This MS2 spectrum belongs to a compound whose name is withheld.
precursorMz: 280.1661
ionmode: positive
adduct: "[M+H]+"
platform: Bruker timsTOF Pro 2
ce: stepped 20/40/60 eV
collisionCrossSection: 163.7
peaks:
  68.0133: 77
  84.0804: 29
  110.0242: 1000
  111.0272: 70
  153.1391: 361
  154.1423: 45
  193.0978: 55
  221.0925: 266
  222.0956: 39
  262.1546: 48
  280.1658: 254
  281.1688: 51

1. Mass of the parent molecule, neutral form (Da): 279.1583
2. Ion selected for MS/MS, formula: C14H22N3O3+
3. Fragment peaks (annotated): 221.0925 C11H13N2O3+; 193.0978 C10H13N2O2+; 153.1391 C9H17N2+; 110.0242 C5H4NO2+; 68.0133 C3H2NO+
4. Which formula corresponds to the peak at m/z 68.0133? C3H2NO+
5. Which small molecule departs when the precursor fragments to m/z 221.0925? C3H9N
6. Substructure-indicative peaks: 84.0804 = tetrahydropyridinium (piperidine type)
7. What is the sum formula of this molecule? C14H21N3O3
8. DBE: 6
9. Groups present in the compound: amide, piperidine
10. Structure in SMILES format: CCCNC(=O)C1CCCN(C(=O)c2ncoc2C)C1
